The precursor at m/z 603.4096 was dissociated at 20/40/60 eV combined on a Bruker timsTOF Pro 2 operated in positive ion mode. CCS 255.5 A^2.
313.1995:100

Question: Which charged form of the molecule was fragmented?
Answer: [2M+Na]+
Question: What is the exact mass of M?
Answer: 290.2107
Question: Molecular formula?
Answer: C16H26N4O
Question: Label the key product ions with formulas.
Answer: 313.1995 C16H26N4NaO+
